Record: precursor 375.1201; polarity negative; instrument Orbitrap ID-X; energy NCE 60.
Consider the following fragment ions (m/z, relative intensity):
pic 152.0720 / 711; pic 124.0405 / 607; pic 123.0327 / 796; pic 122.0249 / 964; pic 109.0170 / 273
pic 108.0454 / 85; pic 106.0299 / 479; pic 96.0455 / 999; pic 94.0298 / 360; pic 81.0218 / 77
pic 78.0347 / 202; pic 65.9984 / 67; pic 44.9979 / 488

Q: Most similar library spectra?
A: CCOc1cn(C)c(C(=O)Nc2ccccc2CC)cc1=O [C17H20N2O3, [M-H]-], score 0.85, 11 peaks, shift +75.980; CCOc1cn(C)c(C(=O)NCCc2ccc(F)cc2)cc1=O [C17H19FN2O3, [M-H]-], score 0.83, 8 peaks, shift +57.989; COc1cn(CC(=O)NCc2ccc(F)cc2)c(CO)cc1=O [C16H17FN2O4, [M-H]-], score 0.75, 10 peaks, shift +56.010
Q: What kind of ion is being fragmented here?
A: [M+HCOO]-
Q: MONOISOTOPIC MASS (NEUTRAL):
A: 330.1216
Q: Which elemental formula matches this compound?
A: C17H18N2O5
Q: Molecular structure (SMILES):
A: CCOc1cn(C)c(C(=O)NCc2ccc3c(c2)OCO3)cc1=O
